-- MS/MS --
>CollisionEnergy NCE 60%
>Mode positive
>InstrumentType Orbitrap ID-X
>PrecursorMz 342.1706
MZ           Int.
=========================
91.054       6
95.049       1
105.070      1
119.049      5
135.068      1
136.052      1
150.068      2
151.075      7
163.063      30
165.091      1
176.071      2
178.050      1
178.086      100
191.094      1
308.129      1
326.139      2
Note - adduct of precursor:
[M+H]+
Enter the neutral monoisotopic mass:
341.1627
Candidate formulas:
C17H24FNO5 (-1.5 ppm), C13H20F5N5 (-1.7 ppm), C20H23NO4 (+1.8 ppm); 18 CHNOPSFCl formulas within 5 ppm
What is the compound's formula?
C20H23NO4
Can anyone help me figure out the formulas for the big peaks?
178.086 C10H12NO2+; 163.063 C9H9NO2+; 151.075 C9H11O2+
How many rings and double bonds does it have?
10
Is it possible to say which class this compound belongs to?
Protoberberine alkaloids and derivatives
Identify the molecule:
(+)-Corypalmine
Inferred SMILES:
COc1cc2c(cc1O)CCN1Cc3c(ccc(OC)c3OC)CC21
Natural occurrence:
Annona leptopetala, Guatteria friesiana, Corydalis turtschaninovii, Corydalis nobilis and others
